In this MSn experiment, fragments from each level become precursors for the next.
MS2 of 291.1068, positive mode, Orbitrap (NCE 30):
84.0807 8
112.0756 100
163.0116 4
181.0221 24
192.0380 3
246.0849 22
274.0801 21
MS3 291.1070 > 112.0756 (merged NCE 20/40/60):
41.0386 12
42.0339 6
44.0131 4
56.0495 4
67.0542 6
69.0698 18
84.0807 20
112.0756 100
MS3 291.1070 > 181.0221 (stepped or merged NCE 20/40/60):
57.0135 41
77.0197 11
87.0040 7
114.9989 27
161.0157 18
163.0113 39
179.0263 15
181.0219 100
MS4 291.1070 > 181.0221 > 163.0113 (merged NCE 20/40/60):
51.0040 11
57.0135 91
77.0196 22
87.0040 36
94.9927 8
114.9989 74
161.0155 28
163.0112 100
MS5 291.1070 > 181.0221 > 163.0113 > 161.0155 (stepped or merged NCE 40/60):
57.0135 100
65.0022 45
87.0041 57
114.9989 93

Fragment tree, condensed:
C11H14F3N4O2+ -(C5H4F3N3O)-> C6H10NO+
- Which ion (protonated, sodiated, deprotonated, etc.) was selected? [M+H]+
- From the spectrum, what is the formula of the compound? C11H13F3N4O2
- Proposed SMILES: NC(=O)C1CCCN(C(=O)c2cc(C(F)(F)F)[nH]n2)C1
